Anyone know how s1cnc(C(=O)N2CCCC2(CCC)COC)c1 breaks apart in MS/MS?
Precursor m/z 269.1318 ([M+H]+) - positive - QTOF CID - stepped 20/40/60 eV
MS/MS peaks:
large, over 30%	111.986 237.106
medium, 5 to 30%	67.055 83.991 109.102 129.012 141.012
small, up to 5%	81.071 96.081 269.133
